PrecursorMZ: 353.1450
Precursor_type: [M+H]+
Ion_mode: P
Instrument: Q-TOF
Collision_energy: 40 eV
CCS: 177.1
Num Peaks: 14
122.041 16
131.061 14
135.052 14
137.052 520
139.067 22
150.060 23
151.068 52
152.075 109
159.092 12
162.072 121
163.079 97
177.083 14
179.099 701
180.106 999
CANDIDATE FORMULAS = C16H21FN4O2S (+2.3 ppm), C17H30Cl2OS (-4.9 ppm), C21H21FN2S (-9.2 ppm); 79 CHNOPSFCl formulas within 10 ppm
FORMULA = C16H21FN4O2S
PRECURSOR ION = C16H22FN4O2S+
FRAGMENTS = 179.099 C10H12FN2+, 162.072 C10H9FN+, 137.052 C7H6FN2+
SMILES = CC(C)n1cnc(S(=O)(=O)Nc2c(F)cccc2N2CCCC2)c1
